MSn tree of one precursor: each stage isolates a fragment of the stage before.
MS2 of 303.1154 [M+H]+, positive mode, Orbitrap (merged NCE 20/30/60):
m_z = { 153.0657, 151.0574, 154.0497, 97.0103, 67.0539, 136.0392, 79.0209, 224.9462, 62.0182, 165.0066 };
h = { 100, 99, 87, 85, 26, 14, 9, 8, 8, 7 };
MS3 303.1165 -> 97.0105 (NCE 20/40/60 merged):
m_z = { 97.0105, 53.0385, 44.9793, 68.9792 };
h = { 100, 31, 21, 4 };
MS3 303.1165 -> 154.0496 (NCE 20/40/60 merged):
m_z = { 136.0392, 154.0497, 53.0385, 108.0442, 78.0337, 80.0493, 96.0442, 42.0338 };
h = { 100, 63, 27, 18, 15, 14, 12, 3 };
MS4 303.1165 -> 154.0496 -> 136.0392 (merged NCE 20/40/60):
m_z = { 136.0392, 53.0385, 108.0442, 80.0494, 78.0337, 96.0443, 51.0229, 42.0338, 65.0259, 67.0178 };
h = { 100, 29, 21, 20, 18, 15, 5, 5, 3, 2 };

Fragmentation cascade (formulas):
C16H19N2O2S+ -(C11H14N2O2)-> C5H5S+
{"formula": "C16H18N2O2S", "smiles": "Cn1cccc(C(=O)NC2(c3cccs3)CCCC2)c1=O"}
